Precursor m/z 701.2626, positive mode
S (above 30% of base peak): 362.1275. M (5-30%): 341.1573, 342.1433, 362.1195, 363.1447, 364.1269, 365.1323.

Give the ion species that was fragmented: [2M+Na]+
What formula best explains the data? C19H18FN3O2
What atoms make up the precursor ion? C38H36F2N6NaO4+
Peak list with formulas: 362.1275 C19H18FN3NaO2+
Instrument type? Bruker timsTOF Pro 2
Collision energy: 20/40/60 eV combined
CCS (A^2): 266.7
